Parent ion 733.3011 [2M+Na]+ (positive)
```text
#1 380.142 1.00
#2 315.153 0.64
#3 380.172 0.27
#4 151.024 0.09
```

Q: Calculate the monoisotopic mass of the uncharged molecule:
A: 355.1550
Q: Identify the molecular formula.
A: C18H26ClNO4
Q: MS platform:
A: Bruker timsTOF Pro 2
Q: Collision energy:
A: 60 eV
Q: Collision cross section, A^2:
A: 271.0
